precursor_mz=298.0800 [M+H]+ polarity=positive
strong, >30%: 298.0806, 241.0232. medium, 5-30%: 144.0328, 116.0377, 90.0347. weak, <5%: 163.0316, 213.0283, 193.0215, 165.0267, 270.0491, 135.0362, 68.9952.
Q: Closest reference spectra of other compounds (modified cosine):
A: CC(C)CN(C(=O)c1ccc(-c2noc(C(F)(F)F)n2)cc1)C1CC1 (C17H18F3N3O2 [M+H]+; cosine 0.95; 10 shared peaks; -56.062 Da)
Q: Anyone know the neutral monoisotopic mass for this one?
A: 297.0725
Q: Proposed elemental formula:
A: C13H10F3N3O2
Q: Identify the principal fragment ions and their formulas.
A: 241.0232 C10H4F3N2O2+; 213.0283 C9H4F3N2O+
Q: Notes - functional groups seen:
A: amide, benzene ring, trifluoromethyl
Q: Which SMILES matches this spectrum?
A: O=C(c1ccc(-c2noc(C(F)(F)F)n2)cc1)N1CCC1
Q: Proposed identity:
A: 3-[4-(azetidine-1-carbonyl)phenyl]-5-(trifluoromethyl)-1,2,4-oxadiazole
Q: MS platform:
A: Bruker timsTOF Pro 2
Q: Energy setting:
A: 20/40/60 eV combined
Q: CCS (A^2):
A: 166.3
